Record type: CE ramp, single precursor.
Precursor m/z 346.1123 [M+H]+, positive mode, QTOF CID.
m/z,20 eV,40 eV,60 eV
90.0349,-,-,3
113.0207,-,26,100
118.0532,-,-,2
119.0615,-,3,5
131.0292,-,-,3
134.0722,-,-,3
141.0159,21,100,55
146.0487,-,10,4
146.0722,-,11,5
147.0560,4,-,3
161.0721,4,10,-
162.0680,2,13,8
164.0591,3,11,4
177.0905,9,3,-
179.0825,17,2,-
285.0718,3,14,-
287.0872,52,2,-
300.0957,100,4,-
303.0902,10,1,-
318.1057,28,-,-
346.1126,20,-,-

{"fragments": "141.0159 C7H3F2O+; 113.0207 C6H3F2+", "formula": "C16H13F2N5O2", "smiles": "N(C(=O)c1cc(F)cc(F)c1)c1ccc(OC)c(-n2nnnc2C)c1"}
